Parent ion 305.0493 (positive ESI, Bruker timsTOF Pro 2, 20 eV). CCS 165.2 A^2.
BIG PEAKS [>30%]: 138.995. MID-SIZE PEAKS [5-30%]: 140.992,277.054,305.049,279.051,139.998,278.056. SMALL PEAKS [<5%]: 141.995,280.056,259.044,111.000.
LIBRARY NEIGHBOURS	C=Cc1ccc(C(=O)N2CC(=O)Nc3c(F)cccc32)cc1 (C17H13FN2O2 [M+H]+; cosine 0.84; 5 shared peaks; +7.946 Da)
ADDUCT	[M+H]+
NEUTRAL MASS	304.0415
FORMULA	C15H10ClFN2O2
FRAGMENTS	277.054 C14H11ClFN2O+, 138.995 C7H4ClO+
NEUTRAL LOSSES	CO (carbon monoxide) to 277.054
RDBE	11
GROUPS	amide; lactam; benzene ring; aryl fluoride; aryl chloride
SMILES	O=C1CN(C(=O)c2ccc(Cl)cc2)c2cccc(F)c2N1
